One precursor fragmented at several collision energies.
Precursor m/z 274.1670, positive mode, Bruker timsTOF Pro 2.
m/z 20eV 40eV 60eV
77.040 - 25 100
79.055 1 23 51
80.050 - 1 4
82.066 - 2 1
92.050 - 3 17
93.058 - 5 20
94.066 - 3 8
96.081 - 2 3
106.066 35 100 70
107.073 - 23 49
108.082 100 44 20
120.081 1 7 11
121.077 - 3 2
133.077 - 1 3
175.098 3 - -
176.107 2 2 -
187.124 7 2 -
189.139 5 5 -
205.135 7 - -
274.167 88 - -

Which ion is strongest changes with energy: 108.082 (C7H10N+) at the low end, 77.040 (C6H5+) at the high end.
Ion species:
[M+H]+
What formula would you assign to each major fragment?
120.081 C8H10N+; 108.082 C7H10N+; 107.073 C7H9N+; 106.066 C7H8N+; 93.058 C6H7N+; 92.050 C6H6N+; 77.040 C6H5+
Candidate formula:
C14H19N5O
Tentative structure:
Cc1cncc(CN2CCC(O)(Cn3ccnn3)C2)c1
